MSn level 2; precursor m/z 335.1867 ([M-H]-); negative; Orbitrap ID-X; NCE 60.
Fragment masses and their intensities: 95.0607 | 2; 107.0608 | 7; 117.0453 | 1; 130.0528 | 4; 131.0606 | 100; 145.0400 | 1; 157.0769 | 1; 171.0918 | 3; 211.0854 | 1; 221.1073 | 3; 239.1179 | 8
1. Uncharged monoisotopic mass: 336.1950
2. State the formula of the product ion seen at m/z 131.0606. C8H7N2-
3. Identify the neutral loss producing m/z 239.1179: C5H8N2
4. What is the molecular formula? C20H24N4O
5. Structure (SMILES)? Cc1c(C2Nc3ccccc3NC3=C2C(=O)CC(C)(C)C3)cnn1C
